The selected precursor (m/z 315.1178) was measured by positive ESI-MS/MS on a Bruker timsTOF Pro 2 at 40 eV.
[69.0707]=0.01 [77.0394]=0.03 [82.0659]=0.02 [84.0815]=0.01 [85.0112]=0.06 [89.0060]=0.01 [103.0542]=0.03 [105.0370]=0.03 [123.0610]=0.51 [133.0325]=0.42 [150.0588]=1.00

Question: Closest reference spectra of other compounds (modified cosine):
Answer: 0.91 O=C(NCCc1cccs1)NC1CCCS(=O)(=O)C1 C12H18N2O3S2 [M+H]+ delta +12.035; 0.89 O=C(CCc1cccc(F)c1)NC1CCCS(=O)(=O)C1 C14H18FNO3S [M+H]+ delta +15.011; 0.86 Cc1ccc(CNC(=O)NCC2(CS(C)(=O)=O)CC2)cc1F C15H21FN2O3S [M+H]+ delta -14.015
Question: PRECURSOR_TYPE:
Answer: [M+H]+
Question: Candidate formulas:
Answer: C14H16F6O (0.0 ppm), C8H19ClN6O5 (-0.1 ppm), C14H19FN2O3S (+1.5 ppm); 50 CHNOPSFCl formulas within 10 ppm
Question: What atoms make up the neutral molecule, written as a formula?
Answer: C14H19FN2O3S
Question: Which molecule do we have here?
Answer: 3-[(1,1-dioxo-1lambda6-thiolan-2-yl)methyl]-1-[(3-fluoro-4-methylphenyl)methyl]urea
Question: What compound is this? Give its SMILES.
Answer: Cc1ccc(CNC(=O)NCC2CCCS2(=O)=O)cc1F
